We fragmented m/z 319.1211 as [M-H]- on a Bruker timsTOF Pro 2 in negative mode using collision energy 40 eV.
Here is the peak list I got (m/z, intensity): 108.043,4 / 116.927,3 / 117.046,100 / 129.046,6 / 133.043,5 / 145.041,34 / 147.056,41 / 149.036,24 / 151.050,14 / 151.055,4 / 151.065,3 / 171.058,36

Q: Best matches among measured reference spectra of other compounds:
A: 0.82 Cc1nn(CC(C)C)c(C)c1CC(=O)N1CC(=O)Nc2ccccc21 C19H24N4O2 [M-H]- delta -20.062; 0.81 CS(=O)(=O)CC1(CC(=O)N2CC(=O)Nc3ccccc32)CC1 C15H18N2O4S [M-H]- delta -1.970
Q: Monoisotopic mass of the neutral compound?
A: 320.1285
Q: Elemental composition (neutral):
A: C15H17FN4O3
Q: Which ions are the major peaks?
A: 171.058 C7H8FN2O2-; 151.050 C7H7N2O2-; 149.036 C7H5N2O2-; 147.056 C8H7N2O-; 145.041 C8H5N2O-; 129.046 C8H5N2-; 117.046 C7H5N2-
Q: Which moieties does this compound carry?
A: amide; lactam; tertiary amine; benzene ring; pyrrolidine
Q: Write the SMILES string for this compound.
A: NC(=O)C1CC(F)CN1CC(=O)N1CC(=O)Nc2ccccc21
